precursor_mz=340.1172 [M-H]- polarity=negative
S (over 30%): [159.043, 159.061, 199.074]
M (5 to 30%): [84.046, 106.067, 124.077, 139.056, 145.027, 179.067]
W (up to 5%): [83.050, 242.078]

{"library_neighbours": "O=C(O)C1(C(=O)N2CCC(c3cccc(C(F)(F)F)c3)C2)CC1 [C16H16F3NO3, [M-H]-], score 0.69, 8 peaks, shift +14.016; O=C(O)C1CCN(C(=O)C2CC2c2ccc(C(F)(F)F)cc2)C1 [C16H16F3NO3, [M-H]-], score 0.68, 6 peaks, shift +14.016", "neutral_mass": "341.1239", "candidate_formulas": "C10H18F3N7OS (-0.3 ppm), C17H18F3NO3 (+1.8 ppm), C14H23Cl2F2N3 (+2.2 ppm), C15H20F5NS (+2.4 ppm), C14H20ClN5O3 (-2.9 ppm); 59 CHNOPSFCl formulas within 10 ppm", "formula": "C17H18F3NO3", "smiles": "O=C(O)C1(C(=O)N2CCCC(c3cccc(C(F)(F)F)c3)C2)CC1", "instrument": "Bruker timsTOF Pro 2", "collision_energy": "40 eV", "ccs": "178.1"}
